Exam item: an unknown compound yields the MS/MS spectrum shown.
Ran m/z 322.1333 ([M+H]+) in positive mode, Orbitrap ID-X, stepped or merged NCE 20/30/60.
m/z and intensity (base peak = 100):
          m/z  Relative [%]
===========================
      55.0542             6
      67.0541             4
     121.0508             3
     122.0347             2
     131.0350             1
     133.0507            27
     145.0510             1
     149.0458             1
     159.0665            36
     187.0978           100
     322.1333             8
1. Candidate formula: C14H19N5O2S
2. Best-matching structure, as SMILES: c1(C#N)ccnc(N2CCCC(N(C)S(=O)(=O)C3CC3)C2)n1
